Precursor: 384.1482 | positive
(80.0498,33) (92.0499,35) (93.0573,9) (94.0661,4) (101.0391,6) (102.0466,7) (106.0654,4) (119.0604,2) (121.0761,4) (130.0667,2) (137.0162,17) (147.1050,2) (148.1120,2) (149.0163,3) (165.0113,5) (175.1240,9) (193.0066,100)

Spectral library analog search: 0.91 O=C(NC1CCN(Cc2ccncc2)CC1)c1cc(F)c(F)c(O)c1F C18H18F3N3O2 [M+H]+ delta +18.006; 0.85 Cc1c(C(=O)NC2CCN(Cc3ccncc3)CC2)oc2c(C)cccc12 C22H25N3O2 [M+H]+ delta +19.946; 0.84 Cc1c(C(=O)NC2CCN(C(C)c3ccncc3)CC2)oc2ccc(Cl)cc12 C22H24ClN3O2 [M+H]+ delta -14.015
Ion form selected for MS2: [M+H]+
Possible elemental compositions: C10H23FN9O2PS (-2.0 ppm), C21H22ClN3O2 (+2.3 ppm), C13H26ClF4N3OS (-3.1 ppm), C16H19F6N3O (-6.0 ppm), C14H26F5NOS2 (+8.7 ppm); 97 CHNOPSFCl formulas within 10 ppm
Give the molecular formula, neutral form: C21H22ClN3O2
Label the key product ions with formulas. 193.0066 C10H6ClO2+, 165.0113 C9H6ClO+, 137.0162 C8H6Cl+, 102.0466 C8H6+, 101.0391 C8H5+, 93.0573 C6H7N+, 92.0499 C6H6N+, 80.0498 C5H6N+
Structure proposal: Cc1c(C(=O)NC2CCN(Cc3ccncc3)CC2)oc2ccc(Cl)cc12
Name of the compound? 5-chloro-3-methyl-N-{1-[(pyridin-4-yl)methyl]piperidin-4-yl}-1-benzofuran-2-carboxamide
Instrument: Bruker timsTOF Pro 2
Collision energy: 60 eV
Collision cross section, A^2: 212.0
